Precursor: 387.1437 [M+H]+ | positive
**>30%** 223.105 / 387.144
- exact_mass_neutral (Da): 386.1366
- Molecular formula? C17H18F4N4O2
- The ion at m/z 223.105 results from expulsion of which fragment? C8H5FN2O
- Proposed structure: c1(-c2ccc(F)cc2)nc(CN2CCC(C(=O)NCC(F)(F)F)CC2)no1
- Instrument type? Orbitrap ID-X
- Energy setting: NCE 20
